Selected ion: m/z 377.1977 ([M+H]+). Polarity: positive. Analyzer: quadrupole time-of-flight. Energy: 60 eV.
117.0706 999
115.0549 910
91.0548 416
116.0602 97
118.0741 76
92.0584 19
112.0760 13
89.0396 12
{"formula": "C22H24N4O2", "diagnostic_ions": "91.0548 = benzyl/tropylium", "name": "2-{5-[4-methoxy-1-(3-phenylprop-2-en-1-yl)piperidin-4-yl]-1,2,4-oxadiazol-3-yl}pyridine", "smiles": "COC1(c2nc(-c3ccccn3)no2)CCN(CC=Cc2ccccc2)CC1"}
